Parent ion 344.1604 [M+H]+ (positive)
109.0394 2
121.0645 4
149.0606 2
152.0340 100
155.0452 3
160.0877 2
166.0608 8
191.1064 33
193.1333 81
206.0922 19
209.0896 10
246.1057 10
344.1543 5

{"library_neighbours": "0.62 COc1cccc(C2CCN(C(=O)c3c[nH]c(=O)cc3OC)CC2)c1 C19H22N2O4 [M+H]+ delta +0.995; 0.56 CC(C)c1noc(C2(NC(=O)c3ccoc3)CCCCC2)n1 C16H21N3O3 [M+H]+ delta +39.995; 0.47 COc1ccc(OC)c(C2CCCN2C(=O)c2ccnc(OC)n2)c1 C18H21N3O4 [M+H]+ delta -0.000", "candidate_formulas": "C18H21N3O4 (-0.2 ppm), C16H23F2N3OS (+0.4 ppm), C13H24F3N3O2S (-2.9 ppm), C13H21F4N3O3 (+3.6 ppm), C9H20F3N9S (+4.9 ppm); 27 CHNOPSFCl formulas within 5 ppm", "formula": "C18H21N3O4", "smiles": "COc1cccc(N2CCN(C(=O)c3c[nH]c(=O)cc3OC)CC2)c1", "name": "4-methoxy-5-[4-(3-methoxyphenyl)piperazine-1-carbonyl]-1,2-dihydropyridin-2-one", "instrument": "Orbitrap ID-X", "collision_energy": "NCE 30%"}
